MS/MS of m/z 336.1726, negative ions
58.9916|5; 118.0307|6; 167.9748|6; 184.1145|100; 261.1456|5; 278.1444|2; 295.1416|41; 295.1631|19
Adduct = [M-H]-
Formula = C20H23N3O2
Precursor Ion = C20H22N3O2-
Fragments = 184.1145 C13H14N-
Smiles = CCc1onc(C)c1NC(=O)N1C2C=C(c3ccccc3)CC1CC2
Instrument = Bruker timsTOF Pro 2
Collision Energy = 20 eV
Ccs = 206.7
